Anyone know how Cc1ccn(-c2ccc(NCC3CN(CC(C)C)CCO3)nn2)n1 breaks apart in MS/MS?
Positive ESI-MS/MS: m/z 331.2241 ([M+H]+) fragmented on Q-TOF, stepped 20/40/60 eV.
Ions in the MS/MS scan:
79.0289 : 33; 105.0452 : 35; 119.0604 : 25; 132.0582 : 59; 133.0671 : 22; 146.0716 : 45
154.1232 : 30; 156.1383 : 25; 160.0863 : 51; 161.0839 : 23; 188.0938 : 71; 214.1093 : 999
232.1193 : 112; 331.2242 : 886
